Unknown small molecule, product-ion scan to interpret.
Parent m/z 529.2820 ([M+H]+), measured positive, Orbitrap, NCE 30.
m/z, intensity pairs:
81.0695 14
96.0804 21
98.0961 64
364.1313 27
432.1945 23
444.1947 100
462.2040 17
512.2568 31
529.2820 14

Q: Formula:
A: C29H33FN8O
Q: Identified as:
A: Purfalcamine
Q: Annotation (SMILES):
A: NC1CCC(Nc2nc(Nc3ccc(C(=O)N4CCCCC4)cc3)c3ncn(-c4cccc(F)c4)c3n2)CC1
